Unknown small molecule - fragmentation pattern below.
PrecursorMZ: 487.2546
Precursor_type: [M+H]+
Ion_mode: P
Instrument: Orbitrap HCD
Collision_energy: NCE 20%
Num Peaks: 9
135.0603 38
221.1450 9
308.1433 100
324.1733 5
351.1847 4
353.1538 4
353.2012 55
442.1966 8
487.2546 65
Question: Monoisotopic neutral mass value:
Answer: 486.2465
Question: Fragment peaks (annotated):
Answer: 442.1966 C24H29FN3O2S+; 221.1450 C13H18FN2+; 135.0603 C9H8F+
Question: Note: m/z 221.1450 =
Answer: C13H18FN2+
Question: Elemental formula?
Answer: C26H35FN4O2S
Question: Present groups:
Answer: tertiary amine; aniline nitrogen; sulfonamide; benzene ring; piperazine; pyrrolidine; aryl fluoride
Question: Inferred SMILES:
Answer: CN(C)C1CN(C2CCc3cccc(F)c32)CC1c1ccc(N2CCN(S(C)(=O)=O)CC2)cc1
